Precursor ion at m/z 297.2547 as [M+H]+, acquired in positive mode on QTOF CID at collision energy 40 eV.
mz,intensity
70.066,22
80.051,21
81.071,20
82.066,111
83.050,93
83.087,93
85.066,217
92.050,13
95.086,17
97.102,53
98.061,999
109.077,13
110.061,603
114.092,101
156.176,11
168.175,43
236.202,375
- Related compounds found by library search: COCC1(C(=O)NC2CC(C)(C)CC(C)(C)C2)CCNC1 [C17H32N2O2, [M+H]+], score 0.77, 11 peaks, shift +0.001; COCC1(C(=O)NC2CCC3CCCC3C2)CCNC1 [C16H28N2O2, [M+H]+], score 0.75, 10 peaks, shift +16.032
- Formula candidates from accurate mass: C17H32N2O2 (+3.5 ppm), C12H30F2N6 (-8.7 ppm), C10H29FN8O (+8.7 ppm)
- Which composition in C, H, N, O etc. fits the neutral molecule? C17H32N2O2
- Fragment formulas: 236.202 C15H26NO+; 110.061 C6H8NO+; 98.061 C5H8NO+; 85.066 C5H9O+; 82.066 C5H8N+
- Determine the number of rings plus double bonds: 3
- Functional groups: amide; methoxy; secondary amine; piperidine
- Output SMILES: COC1(C(=O)NC(C)CCC2CCCCC2)CCNCC1
